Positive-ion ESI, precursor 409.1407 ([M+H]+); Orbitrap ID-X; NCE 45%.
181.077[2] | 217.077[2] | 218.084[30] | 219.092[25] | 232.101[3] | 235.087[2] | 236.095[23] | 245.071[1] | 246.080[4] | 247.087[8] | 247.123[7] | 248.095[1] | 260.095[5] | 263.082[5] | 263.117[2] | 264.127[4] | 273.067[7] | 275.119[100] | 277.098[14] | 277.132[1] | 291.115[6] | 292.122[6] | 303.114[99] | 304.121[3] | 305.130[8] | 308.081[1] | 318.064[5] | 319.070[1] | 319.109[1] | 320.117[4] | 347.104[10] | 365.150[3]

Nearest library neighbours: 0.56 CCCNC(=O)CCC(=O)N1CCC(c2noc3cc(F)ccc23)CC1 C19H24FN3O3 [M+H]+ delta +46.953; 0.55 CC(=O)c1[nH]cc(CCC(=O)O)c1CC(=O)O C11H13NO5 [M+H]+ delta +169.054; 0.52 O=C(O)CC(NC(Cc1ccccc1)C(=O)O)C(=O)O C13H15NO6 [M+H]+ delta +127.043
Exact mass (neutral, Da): 408.1321
Formula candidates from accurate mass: C22H20N2O6 (+3.2 ppm), C15H28F3O5PS (-3.2 ppm), C13H23ClFN8O2P (-4.9 ppm); 94 CHNOPSFCl formulas within 5 ppm
Identify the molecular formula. C22H20N2O6
Precursor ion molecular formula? C22H21N2O6+
What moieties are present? lactone; alcohol; benzene ring; pyridine
Write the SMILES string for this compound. CCC1(O)C(=O)OCc2c1cc1n(c2=O)C(OCCO)c2cc3ccccc3nc2-1
